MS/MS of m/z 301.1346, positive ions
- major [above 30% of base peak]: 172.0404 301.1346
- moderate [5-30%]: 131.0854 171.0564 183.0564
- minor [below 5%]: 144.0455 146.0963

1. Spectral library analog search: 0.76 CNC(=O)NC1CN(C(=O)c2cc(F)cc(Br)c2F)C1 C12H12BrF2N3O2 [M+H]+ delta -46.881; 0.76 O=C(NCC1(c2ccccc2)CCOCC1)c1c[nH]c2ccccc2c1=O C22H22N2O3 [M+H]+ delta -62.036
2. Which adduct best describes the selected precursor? [M+H]+
3. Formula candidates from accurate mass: C17H17FN2O2 (-0.3 ppm), C8H19F2N6O2P (-0.6 ppm), C14H21ClF4 (+1.8 ppm); 19 CHNOPSFCl formulas within 5 ppm
4. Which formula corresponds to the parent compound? C17H17FN2O2
5. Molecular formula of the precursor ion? C17H18FN2O2+
6. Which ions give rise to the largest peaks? 183.0564 C8H8FN2O2+, 171.0564 C7H8FN2O2+, 131.0854 C10H11+
7. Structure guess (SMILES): COc1cnc(C(=O)N2CCC(c3ccccc3)C2)c(F)c1
8. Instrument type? Orbitrap ID-X
9. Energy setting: NCE 20%
